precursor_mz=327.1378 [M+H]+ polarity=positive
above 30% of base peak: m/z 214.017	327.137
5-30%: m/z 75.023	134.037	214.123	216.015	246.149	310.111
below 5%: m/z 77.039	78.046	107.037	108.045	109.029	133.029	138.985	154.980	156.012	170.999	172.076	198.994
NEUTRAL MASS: 326.1300
FORMULA: C15H22N2O4S
FRAGMENTS: 310.111 C15H20NO4S+, 214.017 C8H8NO4S+, 75.023 C6H3+
GROUPS: amide, methoxy, sulfonamide, benzene ring, piperidine
SMILES: COc1ccc(S(N)(=O)=O)cc1C(=O)N1CC(C)CC(C)C1
INSTRUMENT: Bruker timsTOF Pro 2
COLLISION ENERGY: stepped 20/40/60 eV
CCS: 176.2
